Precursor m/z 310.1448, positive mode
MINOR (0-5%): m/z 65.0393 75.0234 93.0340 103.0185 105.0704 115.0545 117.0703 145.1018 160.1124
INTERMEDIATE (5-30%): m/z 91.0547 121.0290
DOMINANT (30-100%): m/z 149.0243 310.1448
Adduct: [M+H]+
Neutral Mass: 309.1365
Candidate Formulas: C16H20FNO4 (-0.4 ppm), C19H19NO3 (+3.3 ppm), C13H20N5O2P (+6.7 ppm); 30 CHNOPSFCl formulas within 10 ppm
Formula: C19H19NO3
Fragments: 149.0243 C8H5O3+, 121.0290 C7H5O2+, 91.0547 C7H7+
Rdbe: 11
Smiles: O=C(O)c1ccc(C(=O)N2CCCC(c3ccccc3)C2)cc1
Instrument: Bruker timsTOF Pro 2
Collision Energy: 20/40/60 eV combined
